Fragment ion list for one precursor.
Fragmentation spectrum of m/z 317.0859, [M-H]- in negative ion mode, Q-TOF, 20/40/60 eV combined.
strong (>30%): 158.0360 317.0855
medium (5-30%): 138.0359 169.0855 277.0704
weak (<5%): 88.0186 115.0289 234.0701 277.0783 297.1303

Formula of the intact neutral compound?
C15H12F2N4O2
What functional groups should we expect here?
amide, benzene ring, pyridine, pyrazole
Please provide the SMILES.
n1c(OCC(F)F)cccc1C(=O)Nc1cccc2cn[nH]c12
Title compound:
6-(2,2-difluoroethoxy)-N-(1H-indazol-7-yl)pyridine-2-carboxamide
